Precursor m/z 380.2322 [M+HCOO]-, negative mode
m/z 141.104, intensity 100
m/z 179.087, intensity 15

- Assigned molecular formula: C17H29N5O2
- What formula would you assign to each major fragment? 141.104 C7H13N2O-
- Can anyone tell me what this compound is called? 3-(carbamoylmethyl)-N-[1-(1,3,5-trimethyl-1H-pyrazol-4-yl)propan-2-yl]piperidine-1-carboxamide
- Give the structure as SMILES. Cc1nn(C)c(C)c1CC(C)NC(=O)N1CCCC(CC(N)=O)C1
- Instrument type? Bruker timsTOF Pro 2
- Energy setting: 40 eV
- CCS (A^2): 190.3
